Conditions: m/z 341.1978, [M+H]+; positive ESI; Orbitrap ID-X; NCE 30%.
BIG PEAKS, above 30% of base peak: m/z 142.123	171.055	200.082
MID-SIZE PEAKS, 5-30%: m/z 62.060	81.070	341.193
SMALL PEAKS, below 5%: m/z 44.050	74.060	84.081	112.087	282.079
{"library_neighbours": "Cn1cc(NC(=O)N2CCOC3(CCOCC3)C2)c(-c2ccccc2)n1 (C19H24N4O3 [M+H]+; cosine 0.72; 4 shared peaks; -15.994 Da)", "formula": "C19H24N4O2", "groups": "urea, benzene ring, morpholine, pyrazole", "smiles": "Cn1cc(NC(=O)N2CCOC3(CCCC3)C2)c(-c2ccccc2)n1"}
